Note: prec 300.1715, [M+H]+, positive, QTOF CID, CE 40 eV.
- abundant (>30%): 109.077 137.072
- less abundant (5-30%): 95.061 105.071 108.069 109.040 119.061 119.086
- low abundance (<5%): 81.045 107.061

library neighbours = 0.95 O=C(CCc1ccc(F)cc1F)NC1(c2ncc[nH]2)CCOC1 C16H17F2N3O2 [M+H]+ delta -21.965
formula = C17H21N3O2
rdbe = 9
name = N-[3-(1H-imidazol-2-yl)oxolan-3-yl]-3-(2-methylphenyl)propanamide
smiles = Cc1ccccc1CCC(=O)NC1(c2ncc[nH]2)CCOC1
